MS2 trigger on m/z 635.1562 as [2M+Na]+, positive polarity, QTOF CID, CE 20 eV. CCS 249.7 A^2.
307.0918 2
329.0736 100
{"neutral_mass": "306.0838", "formula": "C15H15FN2O2S"}
